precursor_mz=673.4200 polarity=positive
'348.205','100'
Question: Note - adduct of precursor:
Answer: [2M+Na]+
Question: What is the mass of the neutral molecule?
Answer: 325.2154
Question: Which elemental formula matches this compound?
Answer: C20H27N3O
Question: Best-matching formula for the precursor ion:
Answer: C40H54N6NaO2+
Question: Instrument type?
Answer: Bruker timsTOF Pro 2
Question: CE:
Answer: 20/40/60 eV combined
Question: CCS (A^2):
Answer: 263.6
